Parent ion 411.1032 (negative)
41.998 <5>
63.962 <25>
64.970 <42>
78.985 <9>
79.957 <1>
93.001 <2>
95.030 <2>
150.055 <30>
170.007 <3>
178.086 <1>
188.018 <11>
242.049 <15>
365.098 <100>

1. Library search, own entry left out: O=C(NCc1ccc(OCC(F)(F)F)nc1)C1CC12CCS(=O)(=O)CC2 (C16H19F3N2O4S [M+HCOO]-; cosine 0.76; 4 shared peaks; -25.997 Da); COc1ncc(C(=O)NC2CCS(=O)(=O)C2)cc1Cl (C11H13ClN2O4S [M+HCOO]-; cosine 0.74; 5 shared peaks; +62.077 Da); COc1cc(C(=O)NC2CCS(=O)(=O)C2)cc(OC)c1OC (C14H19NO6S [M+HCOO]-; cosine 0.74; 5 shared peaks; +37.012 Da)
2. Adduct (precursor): [M+HCOO]-
3. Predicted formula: C17H19FN2O4S
4. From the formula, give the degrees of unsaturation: 9
5. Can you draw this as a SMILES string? COc1cccc(C(=O)NCCS(=O)(=O)NCc2ccc(F)cc2)c1
6. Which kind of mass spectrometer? Orbitrap ID-X
7. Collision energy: NCE 15/20/60 merged
